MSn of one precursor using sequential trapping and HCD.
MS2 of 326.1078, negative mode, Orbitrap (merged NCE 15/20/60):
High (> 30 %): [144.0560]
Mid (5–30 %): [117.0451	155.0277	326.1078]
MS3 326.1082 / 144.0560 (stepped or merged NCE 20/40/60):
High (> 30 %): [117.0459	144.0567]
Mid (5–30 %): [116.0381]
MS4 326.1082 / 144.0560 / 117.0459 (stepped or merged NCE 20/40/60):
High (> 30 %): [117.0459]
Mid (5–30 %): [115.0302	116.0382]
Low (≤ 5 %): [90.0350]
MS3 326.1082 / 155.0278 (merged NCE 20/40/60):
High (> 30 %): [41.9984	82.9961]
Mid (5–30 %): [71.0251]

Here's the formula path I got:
C16H16N5OS-, minus C8H10N2OS gives C8H6N3-, minus CHN gives C7H5N2-
C16H16N5OS-, minus C10H9N3 gives C6H7N2OS-
ADDUCT: [M-H]-
FORMULA: C16H17N5OS
SMILES: O=C(NCCn1cc(-c2ccncc2)cn1)NCc1cccs1
NAME: 3-{2-[4-(pyridin-4-yl)-1H-pyrazol-1-yl]ethyl}-1-[(thiophen-2-yl)methyl]urea
